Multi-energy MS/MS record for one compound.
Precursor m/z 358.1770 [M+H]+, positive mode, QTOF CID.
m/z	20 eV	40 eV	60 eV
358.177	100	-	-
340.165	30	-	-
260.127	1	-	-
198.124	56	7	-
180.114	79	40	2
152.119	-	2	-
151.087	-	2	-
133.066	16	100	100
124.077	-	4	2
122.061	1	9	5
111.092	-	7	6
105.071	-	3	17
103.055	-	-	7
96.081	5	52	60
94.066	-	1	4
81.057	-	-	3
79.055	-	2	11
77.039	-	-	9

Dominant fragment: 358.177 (C19H24N3O4+) at low energy, 133.066 (C9H9O+) at high energy.
{"fragments": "340.165 C19H22N3O3+, 198.124 C9H16N3O2+, 180.114 C9H14N3O+, 133.066 C9H9O+, 105.071 C8H9+, 96.081 C6H10N+, 79.055 C6H7+", "formula": "C19H23N3O4", "smiles": "Cc1noc(CC2(O)CCCN(C(=O)Cc3ccc4c(c3)CCO4)C2)n1"}
